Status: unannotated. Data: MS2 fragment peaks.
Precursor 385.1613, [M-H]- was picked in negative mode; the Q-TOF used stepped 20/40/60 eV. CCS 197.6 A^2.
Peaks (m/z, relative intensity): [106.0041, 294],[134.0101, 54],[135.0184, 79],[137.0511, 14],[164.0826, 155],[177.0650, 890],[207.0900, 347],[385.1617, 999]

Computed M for [M-H]-: 385.1613 + 1.0073 = 386.1686
We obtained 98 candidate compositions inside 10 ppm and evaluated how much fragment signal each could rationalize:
C12H23N10O3P -1.7 ppm, 100%
C16H21F3N6O2 +2.0 ppm, 100%
C18H30N2O3S2 -3.1 ppm, 100%
Although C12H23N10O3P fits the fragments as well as C16H21F3N6O2 does, the formula is C16H21F3N6O2 (+2.0 ppm, RDBE 8).
Subformula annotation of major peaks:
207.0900 C9H11N4O2-, loss of C7H9F3N2
177.0650 C7H8F3N2-, loss of C9H12N4O2
164.0826 C8H10N3O-, loss of C8H10F3N3O
135.0184 C4H2F3N2-, loss of C12H18N4O2
Record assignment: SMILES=C1C(NC(=O)c2cnn(C(C)C)c2C(F)(F)F)CCc2nc(COC)nn21; formula=C16H21F3N6O2
